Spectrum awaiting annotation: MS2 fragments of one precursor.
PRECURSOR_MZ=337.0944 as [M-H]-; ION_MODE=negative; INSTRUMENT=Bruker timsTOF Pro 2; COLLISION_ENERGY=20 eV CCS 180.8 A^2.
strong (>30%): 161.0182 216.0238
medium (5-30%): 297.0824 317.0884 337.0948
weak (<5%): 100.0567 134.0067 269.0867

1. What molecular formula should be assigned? C15H16F2N4OS
2. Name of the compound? (2S)-2-(difluoromethyl)-N-{[4-(pyridin-4-yl)-1,3-thiazol-2-yl]methyl}pyrrolidine-1-carboxamide
3. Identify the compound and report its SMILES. C(NC(=O)N1CCCC1C(F)F)c1nc(-c2ccncc2)cs1
